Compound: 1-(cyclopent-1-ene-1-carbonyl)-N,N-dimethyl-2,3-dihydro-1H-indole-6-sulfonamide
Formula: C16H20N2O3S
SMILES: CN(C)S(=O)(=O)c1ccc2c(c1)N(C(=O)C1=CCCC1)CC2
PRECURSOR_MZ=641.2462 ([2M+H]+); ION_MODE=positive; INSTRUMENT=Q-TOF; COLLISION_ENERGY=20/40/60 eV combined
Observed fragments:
321.127;100 = C16H21N2O3S+
212.108;32 = C14H14NO+
95.050;7 = C6H7O+
184.077;7 = C12H10NO+
278.085;3 = C14H16NO3S+
